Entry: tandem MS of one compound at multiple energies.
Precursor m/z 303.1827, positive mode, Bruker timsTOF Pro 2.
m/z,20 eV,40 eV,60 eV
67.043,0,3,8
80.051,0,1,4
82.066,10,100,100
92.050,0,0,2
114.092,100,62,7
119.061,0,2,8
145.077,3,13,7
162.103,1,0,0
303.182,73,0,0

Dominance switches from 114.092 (C6H12NO+) to 82.066 (C5H8N+) across the collision energy range.
{"adduct": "[M+H]+", "formula": "C16H22N4O2", "smiles": "COC1CC(C(=O)NCc2cn3cccc(C)c3n2)N(C)C1"}
